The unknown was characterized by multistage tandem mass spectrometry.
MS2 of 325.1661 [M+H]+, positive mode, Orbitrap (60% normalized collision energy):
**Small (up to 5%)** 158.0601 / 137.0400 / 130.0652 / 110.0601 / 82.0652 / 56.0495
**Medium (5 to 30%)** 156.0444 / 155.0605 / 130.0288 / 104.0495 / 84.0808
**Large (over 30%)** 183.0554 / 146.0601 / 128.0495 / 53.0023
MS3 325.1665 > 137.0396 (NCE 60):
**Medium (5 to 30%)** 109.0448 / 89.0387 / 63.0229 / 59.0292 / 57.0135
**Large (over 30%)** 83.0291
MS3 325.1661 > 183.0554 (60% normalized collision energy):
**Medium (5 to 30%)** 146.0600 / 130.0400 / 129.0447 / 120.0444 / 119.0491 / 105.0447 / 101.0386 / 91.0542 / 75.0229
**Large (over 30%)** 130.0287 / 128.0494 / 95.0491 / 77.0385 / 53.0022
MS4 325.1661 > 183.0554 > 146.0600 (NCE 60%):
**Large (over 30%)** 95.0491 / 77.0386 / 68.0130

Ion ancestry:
C18H21N4O2+ -(C7H14N2O)-> C11H7N2O+
FORMULA	C18H20N4O2
SMILES	CNC(=O)C1CCCN(C(=O)c2cncnc2-c2ccccc2)C1
